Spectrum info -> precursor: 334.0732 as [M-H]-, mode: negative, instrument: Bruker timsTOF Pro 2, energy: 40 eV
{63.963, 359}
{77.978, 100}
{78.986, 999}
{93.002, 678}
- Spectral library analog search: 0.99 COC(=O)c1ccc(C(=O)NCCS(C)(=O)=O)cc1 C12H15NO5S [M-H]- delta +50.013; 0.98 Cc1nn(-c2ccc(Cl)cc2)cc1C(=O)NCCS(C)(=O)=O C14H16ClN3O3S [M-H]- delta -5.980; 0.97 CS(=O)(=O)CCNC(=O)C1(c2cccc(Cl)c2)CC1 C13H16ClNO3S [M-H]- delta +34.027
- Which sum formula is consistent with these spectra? C14H16F3NO3S
- What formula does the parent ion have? C14H15F3NO3S-
- Identify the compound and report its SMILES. CS(=O)(=O)CCNC(=O)C1(c2cccc(C(F)(F)F)c2)CC1
